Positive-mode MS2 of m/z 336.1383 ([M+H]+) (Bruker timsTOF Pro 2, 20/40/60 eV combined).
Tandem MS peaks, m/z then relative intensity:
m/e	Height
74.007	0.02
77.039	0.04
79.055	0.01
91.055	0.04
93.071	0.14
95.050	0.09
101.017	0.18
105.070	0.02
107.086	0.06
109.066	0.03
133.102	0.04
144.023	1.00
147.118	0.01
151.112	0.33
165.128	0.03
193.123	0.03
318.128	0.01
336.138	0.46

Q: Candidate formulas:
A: C16H18F5NO (+0.5 ppm), C16H21N3O3S (+2.0 ppm), C12H25F3NO2PS (+4.3 ppm), C15H24Cl2FN3 (-6.3 ppm), C13H22F5NOS (-9.6 ppm); 59 CHNOPSFCl formulas within 10 ppm
Q: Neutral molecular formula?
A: C16H21N3O3S
Q: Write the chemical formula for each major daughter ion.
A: 151.112 C10H15O+, 144.023 C4H6N3OS+, 101.017 C3H5N2S+, 95.050 C6H7O+, 93.071 C7H9+
Q: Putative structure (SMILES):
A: NC(=O)c1cnc(NC(=O)CC23CC4CC(CC(O)(C4)C2)C3)s1
